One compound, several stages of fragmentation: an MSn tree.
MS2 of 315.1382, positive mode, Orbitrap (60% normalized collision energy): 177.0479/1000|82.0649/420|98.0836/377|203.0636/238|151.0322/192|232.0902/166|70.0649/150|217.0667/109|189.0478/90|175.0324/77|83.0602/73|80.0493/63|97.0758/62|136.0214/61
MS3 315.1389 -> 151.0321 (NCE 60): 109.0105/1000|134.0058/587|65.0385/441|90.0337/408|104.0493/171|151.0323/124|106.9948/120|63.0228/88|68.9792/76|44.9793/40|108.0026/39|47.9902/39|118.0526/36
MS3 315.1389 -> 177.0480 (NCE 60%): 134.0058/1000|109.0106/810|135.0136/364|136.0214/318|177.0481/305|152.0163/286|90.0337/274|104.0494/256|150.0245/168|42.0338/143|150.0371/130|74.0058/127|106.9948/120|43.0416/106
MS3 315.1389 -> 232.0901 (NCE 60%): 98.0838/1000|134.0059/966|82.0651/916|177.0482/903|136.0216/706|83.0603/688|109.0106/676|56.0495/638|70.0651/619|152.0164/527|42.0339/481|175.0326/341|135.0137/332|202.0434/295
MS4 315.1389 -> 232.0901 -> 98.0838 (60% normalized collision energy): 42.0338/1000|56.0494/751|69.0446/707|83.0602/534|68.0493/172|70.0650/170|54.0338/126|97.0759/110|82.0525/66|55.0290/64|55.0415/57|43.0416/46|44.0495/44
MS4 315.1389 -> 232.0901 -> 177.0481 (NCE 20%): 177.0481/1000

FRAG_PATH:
C15H19N6S+ -(C8H12N4)-> C7H7N2S+
C15H19N6S+ -(C6H10N4)-> C9H9N2S+
C15H19N6S+ -(C3H5N3)-> C12H14N3S+ -(C7H4NS)-> C5H10N2+
C15H19N6S+ -(C3H5N3)-> C12H14N3S+ -(C3H5N)-> C9H9N2S+
1. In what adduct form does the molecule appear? [M+H]+
2. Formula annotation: C15H18N6S
3. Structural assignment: Cn1ncnc1CN1CCN(c2nsc3ccccc23)CC1
